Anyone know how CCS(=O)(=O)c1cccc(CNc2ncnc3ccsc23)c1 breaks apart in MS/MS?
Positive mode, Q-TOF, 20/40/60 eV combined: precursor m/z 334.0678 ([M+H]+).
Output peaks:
{"msms": {"89.0391": 0.10, "90.0468": 0.19, "91.0543": 0.08, "107.0496": 0.05, "155.0165": 0.17, "183.0478": 0.43, "241.0670": 0.27, "334.0692": 1.00}}
